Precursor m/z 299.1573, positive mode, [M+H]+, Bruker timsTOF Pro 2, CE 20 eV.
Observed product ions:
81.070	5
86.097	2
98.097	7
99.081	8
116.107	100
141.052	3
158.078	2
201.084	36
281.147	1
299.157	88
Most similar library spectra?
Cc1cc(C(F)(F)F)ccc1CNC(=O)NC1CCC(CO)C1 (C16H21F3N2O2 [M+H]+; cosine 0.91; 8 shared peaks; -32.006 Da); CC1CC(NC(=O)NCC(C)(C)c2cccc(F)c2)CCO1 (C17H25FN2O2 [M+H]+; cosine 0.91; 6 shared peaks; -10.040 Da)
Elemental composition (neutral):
C15H20F2N2O2
Write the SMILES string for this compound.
CC1(C)OCCC1NC(=O)NCc1ccc(C(F)F)cc1
